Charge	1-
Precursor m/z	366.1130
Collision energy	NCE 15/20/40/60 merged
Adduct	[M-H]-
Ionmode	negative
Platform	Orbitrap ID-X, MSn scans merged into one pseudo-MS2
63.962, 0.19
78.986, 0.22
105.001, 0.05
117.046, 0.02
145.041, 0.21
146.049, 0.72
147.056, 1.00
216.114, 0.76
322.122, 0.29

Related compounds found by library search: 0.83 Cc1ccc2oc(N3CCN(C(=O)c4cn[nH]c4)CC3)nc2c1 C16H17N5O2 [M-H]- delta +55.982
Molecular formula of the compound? C16H21N3O5S
Fragmentation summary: 322.122 C15H20N3O3S-; 216.114 C12H14N3O-; 147.056 C8H7N2O-; 146.049 C8H6N2O-; 78.986 CH3O2S-
Neutral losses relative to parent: CO2 (carbon dioxide) to 322.122
Functional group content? carboxylic acid; sulfone; tertiary amine; benzene ring; piperazine
2D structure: Cc1ccc2oc(N3CCN(CCS(=O)(=O)CC(=O)O)CC3)nc2c1
